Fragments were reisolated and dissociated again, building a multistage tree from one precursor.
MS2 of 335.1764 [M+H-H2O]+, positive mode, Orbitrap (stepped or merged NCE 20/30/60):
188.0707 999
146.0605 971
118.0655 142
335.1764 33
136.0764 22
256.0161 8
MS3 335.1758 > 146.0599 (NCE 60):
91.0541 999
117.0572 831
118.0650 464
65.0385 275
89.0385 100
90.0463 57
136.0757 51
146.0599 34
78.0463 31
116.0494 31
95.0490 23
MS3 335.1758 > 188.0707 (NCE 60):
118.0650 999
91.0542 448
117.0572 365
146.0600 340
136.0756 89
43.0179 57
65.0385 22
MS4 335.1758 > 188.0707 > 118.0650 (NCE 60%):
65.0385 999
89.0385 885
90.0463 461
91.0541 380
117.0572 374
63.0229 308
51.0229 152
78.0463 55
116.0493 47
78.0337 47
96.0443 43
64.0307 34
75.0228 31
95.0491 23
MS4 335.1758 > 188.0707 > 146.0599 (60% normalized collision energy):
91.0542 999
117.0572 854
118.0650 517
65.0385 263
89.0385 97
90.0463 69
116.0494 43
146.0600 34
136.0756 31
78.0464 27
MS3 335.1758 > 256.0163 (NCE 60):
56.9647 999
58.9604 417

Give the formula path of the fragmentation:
C21H23N2O2+ -(C12H15NO)-> C9H8NO+
C21H23N2O2+ -(C10H13N)-> C11H10NO2+ -(C3H2O2)-> C8H8N+
C21H23N2O2+ -(C10H13N)-> C11H10NO2+ -(C2H2O)-> C9H8NO+
Formula	C21H24N2O3
Smiles	CC(=O)N1CCc2cc(C(=O)NCC(O)c3cc(C)cc(C)c3)ccc21
